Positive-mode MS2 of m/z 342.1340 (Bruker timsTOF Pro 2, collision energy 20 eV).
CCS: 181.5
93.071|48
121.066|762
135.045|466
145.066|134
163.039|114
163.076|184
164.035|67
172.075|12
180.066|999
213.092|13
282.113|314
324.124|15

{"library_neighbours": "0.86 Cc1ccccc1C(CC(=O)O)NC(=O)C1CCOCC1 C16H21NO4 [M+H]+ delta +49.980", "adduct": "[M+H]+", "neutral_mass": "341.1263", "candidate_formulas": "C10H21F2N7S2 (-0.2 ppm), C19H19NO5 (+1.2 ppm), C11H21ClF5N3O (-7.6 ppm), C17H18F3NO3 (+8.3 ppm); 61 CHNOPSFCl formulas within 10 ppm", "formula": "C19H19NO5", "fragments": "282.113 C17H16NO3+; 180.066 C9H10NO3+; 164.035 C8H6NO3+; 163.076 C10H11O2+; 163.039 C9H7O3+; 145.066 C10H9O+; 135.045 C8H7O2+; 121.066 C8H9O+", "rdbe": "11", "smiles": "Cc1cccc(C(CC(=O)O)NC(=O)C2COc3ccccc3O2)c1"}
